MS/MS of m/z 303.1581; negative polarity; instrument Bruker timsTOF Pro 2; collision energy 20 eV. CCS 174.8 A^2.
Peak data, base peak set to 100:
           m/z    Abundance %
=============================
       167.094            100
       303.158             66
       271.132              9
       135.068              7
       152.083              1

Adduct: [M-H]-
Formula: C14H20N6O2
Smiles: COC1CC(c2ncn[nH]2)N(C(=O)Cn2nc(C)cc2C)C1
Name: 2-(3,5-dimethyl-1H-pyrazol-1-yl)-1-[(2S,4R)-4-methoxy-2-(1H-1,2,4-triazol-5-yl)pyrrolidin-1-yl]ethan-1-one
